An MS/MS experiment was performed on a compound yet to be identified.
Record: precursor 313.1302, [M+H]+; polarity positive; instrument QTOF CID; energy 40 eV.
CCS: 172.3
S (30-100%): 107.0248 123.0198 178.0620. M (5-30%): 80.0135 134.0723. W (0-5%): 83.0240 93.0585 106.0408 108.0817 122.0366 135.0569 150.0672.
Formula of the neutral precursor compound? C16H16N4O3. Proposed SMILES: CCn1cc(C#N)c(=O)n(CC(=O)N(C)c2ccccc2)c1=O.
